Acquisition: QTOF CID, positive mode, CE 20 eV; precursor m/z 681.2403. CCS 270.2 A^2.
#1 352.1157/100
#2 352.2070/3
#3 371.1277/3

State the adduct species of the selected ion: [2M+Na]+. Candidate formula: C18H19NO5.
